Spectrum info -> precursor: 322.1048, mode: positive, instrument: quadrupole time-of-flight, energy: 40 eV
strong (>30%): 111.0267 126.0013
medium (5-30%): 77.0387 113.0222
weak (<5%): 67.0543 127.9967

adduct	[M+H]+
formula	C15H19N3OS2
smiles	O=C(c1csnc1C)N1CCN(C(C)c2ccsc2)CC1
